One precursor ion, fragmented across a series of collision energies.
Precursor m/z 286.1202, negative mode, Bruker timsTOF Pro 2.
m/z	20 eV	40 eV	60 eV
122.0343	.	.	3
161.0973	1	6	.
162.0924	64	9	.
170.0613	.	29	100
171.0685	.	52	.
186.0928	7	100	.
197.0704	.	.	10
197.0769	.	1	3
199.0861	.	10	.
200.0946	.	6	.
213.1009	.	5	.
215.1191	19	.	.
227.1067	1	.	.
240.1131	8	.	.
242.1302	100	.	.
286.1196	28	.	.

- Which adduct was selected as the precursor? [M-H]-
- Assign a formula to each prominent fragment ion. 242.1302 C14H16N3O-, 197.0704 C12H9N2O-, 162.0924 C10H12NO-
- what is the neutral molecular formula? C15H17N3O3
- Title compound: 2-{4-[3-(propan-2-yl)benzamido]-1H-pyrazol-1-yl}acetic acid
- SMILES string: CC(C)c1cccc(C(=O)Nc2cnn(CC(=O)O)c2)c1
